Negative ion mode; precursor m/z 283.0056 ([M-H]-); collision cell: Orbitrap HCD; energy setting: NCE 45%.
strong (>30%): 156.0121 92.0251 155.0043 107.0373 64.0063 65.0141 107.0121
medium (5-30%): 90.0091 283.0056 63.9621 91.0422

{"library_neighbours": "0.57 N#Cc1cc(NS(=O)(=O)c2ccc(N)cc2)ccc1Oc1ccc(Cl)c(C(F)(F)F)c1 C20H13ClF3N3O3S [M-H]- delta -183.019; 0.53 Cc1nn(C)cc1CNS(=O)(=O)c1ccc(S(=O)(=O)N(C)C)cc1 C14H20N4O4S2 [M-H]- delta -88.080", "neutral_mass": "284.0135", "formula": "C10H9ClN4O2S", "fragments": "156.0121 C6H6NO2S-; 92.0251 C4H2N3-; 91.0422 C6H5N-; 90.0091 C4N3-; 63.9621 O2S-", "smiles": "Nc1ccc(S(=O)(=O)Nc2cncc(Cl)n2)cc1", "name": "Sulfaclozine"}
